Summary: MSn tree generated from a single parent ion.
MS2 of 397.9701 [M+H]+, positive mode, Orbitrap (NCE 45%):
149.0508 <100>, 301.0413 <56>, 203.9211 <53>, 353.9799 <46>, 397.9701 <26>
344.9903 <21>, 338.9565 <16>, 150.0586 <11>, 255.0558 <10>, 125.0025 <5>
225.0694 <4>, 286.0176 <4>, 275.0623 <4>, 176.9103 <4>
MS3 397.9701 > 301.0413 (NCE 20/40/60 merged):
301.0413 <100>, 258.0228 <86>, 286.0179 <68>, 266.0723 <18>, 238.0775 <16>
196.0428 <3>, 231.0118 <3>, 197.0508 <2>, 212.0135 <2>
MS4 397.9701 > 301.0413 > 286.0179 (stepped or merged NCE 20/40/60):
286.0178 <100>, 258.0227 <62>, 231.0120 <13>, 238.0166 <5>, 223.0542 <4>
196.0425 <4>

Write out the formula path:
C15H11BrClFN3O2+ -(BrH2O)-> C15H9ClFN3O+ -(CH3)-> C14H6ClFN3O+
formula	C15H10BrClFN3O2
class	Benzenoids > Benzene and substituted derivatives > Benzoic acids and derivatives
smiles	n1(C)cnc2c(F)c(Nc3ccc(Br)cc3Cl)c(C(=O)O)cc21
